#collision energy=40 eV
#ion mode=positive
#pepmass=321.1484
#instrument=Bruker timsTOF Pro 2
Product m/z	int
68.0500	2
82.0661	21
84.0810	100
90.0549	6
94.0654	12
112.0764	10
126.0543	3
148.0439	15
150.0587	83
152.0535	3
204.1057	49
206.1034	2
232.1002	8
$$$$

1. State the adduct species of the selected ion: [M+H]+
2. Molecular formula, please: C13H24N2O5S
3. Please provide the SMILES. C1CC(C(=O)NCCC(=O)O)CCN1S(=O)(=O)CCCC
